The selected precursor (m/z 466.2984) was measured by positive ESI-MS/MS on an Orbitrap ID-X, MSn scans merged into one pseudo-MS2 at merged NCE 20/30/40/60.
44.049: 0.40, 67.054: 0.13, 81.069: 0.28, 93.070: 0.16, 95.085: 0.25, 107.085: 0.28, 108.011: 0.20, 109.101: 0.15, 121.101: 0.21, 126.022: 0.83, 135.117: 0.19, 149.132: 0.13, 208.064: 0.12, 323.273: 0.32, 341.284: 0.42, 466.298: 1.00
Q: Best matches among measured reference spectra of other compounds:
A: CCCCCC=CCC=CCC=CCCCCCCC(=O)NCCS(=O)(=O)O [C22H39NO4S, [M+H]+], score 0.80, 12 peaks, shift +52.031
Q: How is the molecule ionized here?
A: [M+H-H2O]+
Q: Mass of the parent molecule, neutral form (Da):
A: 483.3018
Q: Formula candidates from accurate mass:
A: C26H45NO5S (-0.3 ppm), C25H43FN3O3P (-1.9 ppm), C26H43ClFN3O2 (-2.3 ppm), C22H44F2N3O4P (-4.3 ppm); 36 CHNOPSFCl formulas within 5 ppm
Q: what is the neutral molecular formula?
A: C26H45NO5S
Q: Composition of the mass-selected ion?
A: C26H44NO4S+
Q: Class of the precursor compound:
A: Steroids and steroid derivatives
Q: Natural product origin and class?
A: Terpenoids > Steroids > Cholane steroids
Q: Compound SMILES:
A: CC(CCC(=O)NCCS(=O)(=O)O)C1CCC2C3CCC4CC(O)CCC4(C)C3CCC12C
Q: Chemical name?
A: Taurolithocholic acid
Q: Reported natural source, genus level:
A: Homo
